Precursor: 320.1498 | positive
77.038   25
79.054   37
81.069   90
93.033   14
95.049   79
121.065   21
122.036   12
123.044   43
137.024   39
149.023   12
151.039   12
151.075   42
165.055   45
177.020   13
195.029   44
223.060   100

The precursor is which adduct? [M+H]+. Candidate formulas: C8H23F2N7S2 (+0.3 ppm), C18H25NS2 (-1.0 ppm), C12H24F3NO3S (-1.2 ppm), C17H21NO5 (+1.7 ppm), C18H17N5O (-2.5 ppm); 35 CHNOPSFCl formulas within 10 ppm. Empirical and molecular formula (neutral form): C17H21NO5. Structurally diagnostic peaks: 77.038 = phenyl. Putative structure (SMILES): CCOc1cc(C(=O)NC2CC=CCC2)ccc1OCC(=O)O. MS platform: Bruker timsTOF Pro 2. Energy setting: 40 eV. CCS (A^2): 181.8.
